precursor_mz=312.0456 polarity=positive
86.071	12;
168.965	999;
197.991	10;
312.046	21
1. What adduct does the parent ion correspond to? [M+H]+
2. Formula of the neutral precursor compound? C11H14BrN5O
3. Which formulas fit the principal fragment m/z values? 168.965 C7H6Br+
4. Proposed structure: c1(CNCC(O)c2nnn(C)n2)ccc(Br)cc1
5. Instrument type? Orbitrap ID-X
6. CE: 30% (normalized)
